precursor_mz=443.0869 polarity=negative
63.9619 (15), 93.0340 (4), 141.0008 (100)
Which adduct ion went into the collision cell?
[M+Cl]-
Which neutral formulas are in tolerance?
C14H22ClF5N4S (+0.3 ppm), C19H24N2O4S2 (-0.6 ppm), C19H21F5O2S (-1.8 ppm), C16H25O10P (-2.5 ppm), C13H29ClN2O6S2 (+4.8 ppm); 103 CHNOPSFCl formulas within 5 ppm
Identify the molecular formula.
C19H24N2O4S2
Predicted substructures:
aniline nitrogen, sulfonamide, benzene ring
Give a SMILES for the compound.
O=S(=O)(c1ccccc1)N1CCCc2cc(NS(=O)(=O)CC(C)C)ccc21
Instrument:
Orbitrap ID-X
Energy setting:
60% (normalized)
